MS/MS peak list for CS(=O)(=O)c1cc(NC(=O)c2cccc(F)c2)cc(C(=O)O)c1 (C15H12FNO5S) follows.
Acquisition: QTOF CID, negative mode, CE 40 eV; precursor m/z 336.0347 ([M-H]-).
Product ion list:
{"peak_list": [[78.9867,87],[89.0270,21],[90.0355,128],[95.0307,49],[117.0222,39],[132.0452,37],[133.0170,27],[196.0079,35],[212.0517,231],[213.0595,999],[292.0472,45]]}
Collision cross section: 176.9
